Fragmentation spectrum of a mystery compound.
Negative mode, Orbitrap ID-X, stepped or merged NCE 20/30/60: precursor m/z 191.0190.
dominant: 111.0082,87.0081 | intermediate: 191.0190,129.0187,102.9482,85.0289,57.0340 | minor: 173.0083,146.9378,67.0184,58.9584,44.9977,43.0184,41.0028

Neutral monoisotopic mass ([M-H]-): 191.0190 + 1.0073 = 192.0263 Da
My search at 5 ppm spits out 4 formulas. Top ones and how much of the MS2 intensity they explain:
C5H3F3N4O +2.0 ppm, 1%
C7H9FO3S +3.3 ppm, 91%
C6H8O7 -3.8 ppm, 96%
Consensus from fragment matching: C6H8O7 (-3.8 ppm error, RDBE 3).
Peak-by-peak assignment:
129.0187 C5H5O4-, loss of CH2O3
111.0082 C5H3O3-, loss of CH4O4
87.0081 C3H3O3-, loss of C3H4O4
85.0289 C4H5O2-, loss of C2H2O5
57.0340 C3H5O-, loss of C3H2O6
Biosynthetic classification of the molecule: Fatty acids > Fatty Acids and Conjugates
Output: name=citric acid; formula=C6H8O7; smiles=O=C(O)CC(O)(CC(=O)O)C(=O)O
